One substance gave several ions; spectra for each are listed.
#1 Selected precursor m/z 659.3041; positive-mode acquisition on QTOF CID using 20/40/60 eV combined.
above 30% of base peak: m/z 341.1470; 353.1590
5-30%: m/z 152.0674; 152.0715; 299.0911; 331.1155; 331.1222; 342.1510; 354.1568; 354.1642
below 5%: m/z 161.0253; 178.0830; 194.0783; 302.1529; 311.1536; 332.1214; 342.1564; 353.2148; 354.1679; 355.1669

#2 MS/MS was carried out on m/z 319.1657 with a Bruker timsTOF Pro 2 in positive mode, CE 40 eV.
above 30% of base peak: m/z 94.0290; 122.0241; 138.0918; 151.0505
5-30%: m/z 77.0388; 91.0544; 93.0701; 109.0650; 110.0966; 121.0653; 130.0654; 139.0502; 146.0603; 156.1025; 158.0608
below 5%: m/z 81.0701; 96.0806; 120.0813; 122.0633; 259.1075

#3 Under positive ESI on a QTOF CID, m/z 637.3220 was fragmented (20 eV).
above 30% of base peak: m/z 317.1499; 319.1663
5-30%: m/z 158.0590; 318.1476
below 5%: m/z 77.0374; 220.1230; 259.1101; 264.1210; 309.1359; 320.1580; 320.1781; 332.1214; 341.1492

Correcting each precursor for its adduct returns 318.1574 from 659.3041 as [2M+Na]+; 318.1584 from 319.1657 as [M+H]+; 318.1574 from 637.3220 as [2M+H]+.
Q: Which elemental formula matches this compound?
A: C17H22N2O4
Q: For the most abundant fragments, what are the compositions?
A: from the [2M+Na]+ precursor, 341.1470 C17H22N2NaO4+, 194.0783 C8H13NNaO3+, 152.0715 C8H10NO2+
Q: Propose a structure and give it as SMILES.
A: CC(C)Oc1cccnc1C(=O)N1CCC2(CC1)CC2C(=O)O
